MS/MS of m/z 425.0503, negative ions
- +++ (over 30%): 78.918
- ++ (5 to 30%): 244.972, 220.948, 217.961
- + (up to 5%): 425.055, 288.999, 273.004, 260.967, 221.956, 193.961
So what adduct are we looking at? [M-H]-
Proposed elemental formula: C21H19BrN2O3
Compound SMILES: O=C(c1c[nH]c2ccc(Br)cc12)C1CCCN1C(=O)OCc1ccccc1
Instrument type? Orbitrap ID-X
Energy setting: NCE 60
